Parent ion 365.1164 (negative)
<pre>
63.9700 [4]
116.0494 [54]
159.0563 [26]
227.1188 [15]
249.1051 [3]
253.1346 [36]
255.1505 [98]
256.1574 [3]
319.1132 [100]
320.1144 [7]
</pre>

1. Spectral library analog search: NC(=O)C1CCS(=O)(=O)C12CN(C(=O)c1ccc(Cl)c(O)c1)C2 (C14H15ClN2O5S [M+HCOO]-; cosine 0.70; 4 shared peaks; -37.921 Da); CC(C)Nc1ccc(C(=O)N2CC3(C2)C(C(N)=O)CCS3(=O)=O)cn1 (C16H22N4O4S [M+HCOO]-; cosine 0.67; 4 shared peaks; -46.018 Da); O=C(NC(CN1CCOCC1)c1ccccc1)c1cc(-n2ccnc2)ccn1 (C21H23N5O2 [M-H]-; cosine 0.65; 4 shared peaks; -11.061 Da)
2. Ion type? [M+HCOO]-
3. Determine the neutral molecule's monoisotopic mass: 320.1195
4. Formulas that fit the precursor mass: C16H20N2O3S (-4.0 ppm), C10H19F3N2O6 (-4.1 ppm), C16H17F5O (-5.5 ppm), C9H20N8OS2 (-6.1 ppm); 59 CHNOPSFCl formulas within 10 ppm
5. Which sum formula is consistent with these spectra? C16H20N2O3S
6. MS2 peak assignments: 319.1132 C16H19N2O3S-, 255.1505 C16H19N2O-, 253.1346 C16H17N2O-, 159.0563 C9H7N2O-, 116.0494 C8H6N-
7. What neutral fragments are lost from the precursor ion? CH2O2 (formic acid from the adduct) to 319.1132
8. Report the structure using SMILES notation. O=C(NCCC1CCS(=O)(=O)CC1)c1cc2ccccc2[nH]1
9. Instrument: Bruker timsTOF Pro 2
10. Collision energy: 40 eV
